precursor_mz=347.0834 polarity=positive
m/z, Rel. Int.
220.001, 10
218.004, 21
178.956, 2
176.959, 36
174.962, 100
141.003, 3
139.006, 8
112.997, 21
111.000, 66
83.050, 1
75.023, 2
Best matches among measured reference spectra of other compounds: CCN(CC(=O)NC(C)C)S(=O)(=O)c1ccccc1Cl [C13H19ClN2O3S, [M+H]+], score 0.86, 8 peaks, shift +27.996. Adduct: [M+H]+. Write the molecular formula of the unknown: C14H19ClN2O4S. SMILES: c1cc(S(=O)(=O)N(C)CC(=O)NCC2CCOC2)ccc1Cl. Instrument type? Bruker timsTOF Pro 2. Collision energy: 40 eV. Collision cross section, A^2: 180.0.
